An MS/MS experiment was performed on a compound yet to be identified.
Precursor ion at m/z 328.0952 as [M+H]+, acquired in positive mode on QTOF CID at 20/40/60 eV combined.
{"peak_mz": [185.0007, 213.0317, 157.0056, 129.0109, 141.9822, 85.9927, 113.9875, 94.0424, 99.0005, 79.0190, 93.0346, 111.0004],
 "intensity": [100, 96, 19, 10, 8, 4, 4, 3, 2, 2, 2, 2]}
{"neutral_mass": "327.0874", "precursor_ion": "C15H19ClNO5+", "formula": "C15H18ClNO5", "rdbe": "7", "smiles": "CCOc1c(Cl)cc(C(=O)N2CCCC2C(=O)O)cc1OC", "name": "(2R)-1-(3-chloro-4-ethoxy-5-methoxybenzoyl)pyrrolidine-2-carboxylic acid"}
